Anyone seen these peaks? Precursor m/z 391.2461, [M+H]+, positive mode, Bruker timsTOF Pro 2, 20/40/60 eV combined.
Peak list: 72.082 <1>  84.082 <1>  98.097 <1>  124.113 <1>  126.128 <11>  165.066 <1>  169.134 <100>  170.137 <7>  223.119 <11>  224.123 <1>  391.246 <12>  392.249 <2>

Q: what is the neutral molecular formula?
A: C19H30N6O3
Q: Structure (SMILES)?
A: CCN1CCC(CNC(=O)N2CC(N3CC(c4nc(C)no4)CC3=O)C2)CC1
